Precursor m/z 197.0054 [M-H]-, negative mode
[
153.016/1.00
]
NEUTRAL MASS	198.0129
CANDIDATE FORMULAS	C6H9Cl2FN2 (0.0 ppm), C7H6F4S (+0.2 ppm), C9H4F2O3 (-0.9 ppm), C12H3FO2 (+4.9 ppm); 7 CHNOPSFCl formulas within 5 ppm
FORMULA	C9H4F2O3
PRECURSOR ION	C9H3F2O3-
SMILES	O=C(O)c1coc2cc(F)cc(F)c12
INSTRUMENT	Orbitrap ID-X
COLLISION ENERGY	NCE 20
